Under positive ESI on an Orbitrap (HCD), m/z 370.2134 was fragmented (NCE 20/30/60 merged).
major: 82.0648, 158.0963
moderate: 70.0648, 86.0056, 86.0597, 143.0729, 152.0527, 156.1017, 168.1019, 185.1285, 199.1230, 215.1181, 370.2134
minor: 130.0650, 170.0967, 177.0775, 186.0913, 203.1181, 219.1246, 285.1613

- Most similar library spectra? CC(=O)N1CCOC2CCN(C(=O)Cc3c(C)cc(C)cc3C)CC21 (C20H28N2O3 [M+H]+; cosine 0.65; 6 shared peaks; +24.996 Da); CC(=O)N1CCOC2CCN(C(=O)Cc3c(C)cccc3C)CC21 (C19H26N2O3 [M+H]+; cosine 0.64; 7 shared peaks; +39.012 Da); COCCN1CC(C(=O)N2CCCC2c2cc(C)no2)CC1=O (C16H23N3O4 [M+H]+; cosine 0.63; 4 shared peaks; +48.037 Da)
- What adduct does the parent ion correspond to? [M+H]+
- Which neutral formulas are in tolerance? C16H30F3N3OS (-0.1 ppm), C21H27N3O3 (+2.4 ppm), C13H32ClN7OS (-4.4 ppm); 24 CHNOPSFCl formulas within 5 ppm
- Assigned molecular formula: C21H27N3O3
- Precursor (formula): C21H28N3O3+
- SMILES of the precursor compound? CCc1cccc2c(CC(=O)N3CCC4(CC3)NC(=O)C(CC)O4)c[nH]c12
